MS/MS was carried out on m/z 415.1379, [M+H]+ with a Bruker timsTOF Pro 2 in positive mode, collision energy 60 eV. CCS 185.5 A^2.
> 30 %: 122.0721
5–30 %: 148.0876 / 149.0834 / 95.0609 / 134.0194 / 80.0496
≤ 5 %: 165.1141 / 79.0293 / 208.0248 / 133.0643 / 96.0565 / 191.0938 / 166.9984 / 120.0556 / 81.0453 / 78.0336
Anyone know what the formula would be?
C19H22N6OS2
Inferred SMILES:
Cc1nc(-c2ccc(CCNC(=O)N3CCN(c4ncccn4)CC3)s2)cs1
